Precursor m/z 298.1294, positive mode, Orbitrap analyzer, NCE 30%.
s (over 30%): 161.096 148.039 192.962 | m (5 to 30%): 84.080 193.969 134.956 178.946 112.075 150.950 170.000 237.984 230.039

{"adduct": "[M+H]+", "candidate_formulas": "C15H23NOS2 (+0.1 ppm), C12H19ClF3N3 (+0.6 ppm), C15H15N5O2 (-1.5 ppm), C14H19NO6 (+3.0 ppm), C9H21Cl2N7 (-4.8 ppm); 13 CHNOPSFCl formulas within 5 ppm", "formula": "C15H15N5O2"}
